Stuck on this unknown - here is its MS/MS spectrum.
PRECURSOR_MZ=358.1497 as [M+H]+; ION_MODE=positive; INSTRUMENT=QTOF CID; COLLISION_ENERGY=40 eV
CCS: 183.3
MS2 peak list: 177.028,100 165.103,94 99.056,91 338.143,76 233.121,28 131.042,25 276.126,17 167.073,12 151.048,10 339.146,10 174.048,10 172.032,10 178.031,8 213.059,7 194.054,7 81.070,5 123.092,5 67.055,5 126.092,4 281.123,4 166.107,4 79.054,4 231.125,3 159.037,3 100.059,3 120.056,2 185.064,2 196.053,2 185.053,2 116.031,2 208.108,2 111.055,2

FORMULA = C15H18F3N5O2
SMILES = Cc1nnc(CC2CCC(NC(=O)c3cc(C(F)(F)F)nn3C)C2)o1
